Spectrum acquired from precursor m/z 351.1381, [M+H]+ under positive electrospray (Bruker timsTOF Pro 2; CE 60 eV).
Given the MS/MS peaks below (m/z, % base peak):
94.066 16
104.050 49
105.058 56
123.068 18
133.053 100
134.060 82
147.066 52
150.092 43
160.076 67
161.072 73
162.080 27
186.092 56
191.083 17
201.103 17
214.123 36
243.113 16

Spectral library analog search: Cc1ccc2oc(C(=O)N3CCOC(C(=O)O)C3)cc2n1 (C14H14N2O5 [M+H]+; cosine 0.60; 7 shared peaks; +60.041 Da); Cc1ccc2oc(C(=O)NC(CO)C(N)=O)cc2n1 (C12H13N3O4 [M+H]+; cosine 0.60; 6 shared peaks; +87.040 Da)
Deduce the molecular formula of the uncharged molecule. C17H22N2O4S
Putative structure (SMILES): Cc1ccc2oc(C(=O)N(C)C3CCCCC3S(C)(=O)=O)cc2n1
